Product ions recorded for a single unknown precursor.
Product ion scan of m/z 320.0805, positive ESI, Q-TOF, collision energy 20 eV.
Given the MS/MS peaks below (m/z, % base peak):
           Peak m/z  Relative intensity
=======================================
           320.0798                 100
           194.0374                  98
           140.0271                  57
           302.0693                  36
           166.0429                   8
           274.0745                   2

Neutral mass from [M+H]+: 320.0805 - 1.0073 = 319.0732 Da.
Taking C15H14ClN3O3 from the 70 candidates at 10 ppm (+2.7 ppm error, RDBE 10).
My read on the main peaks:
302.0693 C15H13ClN3O2+, loss of water (H2O)
194.0374 C10H9ClNO+, loss of C5H6N2O2
166.0429 C9H9ClN+, loss of C6H6N2O3
140.0271 C7H7ClN+, loss of C8H8N2O3
These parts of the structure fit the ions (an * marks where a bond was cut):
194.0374 *C1CCN(c2ccccc2Cl)C1=O
140.0271 *CN(*)c1ccccc1Cl
The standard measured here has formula C15H14ClN3O3 and structure Cc1cc(C(=O)NC2CCN(c3ccccc3Cl)C2=O)on1.
Some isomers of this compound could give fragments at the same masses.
